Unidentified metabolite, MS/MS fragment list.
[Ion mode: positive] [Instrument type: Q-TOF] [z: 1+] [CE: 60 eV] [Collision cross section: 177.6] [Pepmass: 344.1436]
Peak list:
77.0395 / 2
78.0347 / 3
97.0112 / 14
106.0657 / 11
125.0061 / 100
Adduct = [M+H]+
Neutral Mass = 343.1354
Precursor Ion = C18H22N3O2S+
Fragments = 125.0061 C6H5OS+; 106.0657 C7H8N+; 97.0112 C5H5S+
Formula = C18H21N3O2S
Rdbe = 10
Groups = amide, pyridine, piperazine, thiophene
Smiles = CCc1cccnc1C(=O)N1CCN(C(=O)c2ccc(C)s2)CC1
Name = 1-(3-ethylpyridine-2-carbonyl)-4-(5-methylthiophene-2-carbonyl)piperazine
